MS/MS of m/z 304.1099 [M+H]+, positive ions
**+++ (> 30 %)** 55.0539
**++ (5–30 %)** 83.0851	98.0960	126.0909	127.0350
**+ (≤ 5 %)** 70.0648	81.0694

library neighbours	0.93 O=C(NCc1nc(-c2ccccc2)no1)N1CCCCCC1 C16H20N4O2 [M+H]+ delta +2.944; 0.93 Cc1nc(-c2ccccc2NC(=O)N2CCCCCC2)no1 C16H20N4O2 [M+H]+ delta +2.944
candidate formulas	C17H18ClNO2 (+0.1 ppm), C10H17F4N3OS (-0.7 ppm), C7H16ClF2N7O2 (+1.4 ppm), C13H19FNO4P (-3.1 ppm); 20 CHNOPSFCl formulas within 5 ppm
formula	C17H18ClNO2
smiles	O=C(Oc1ccc2ccccc2c1Cl)N1CCCCCC1
instrument	Orbitrap ID-X
collision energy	NCE 60
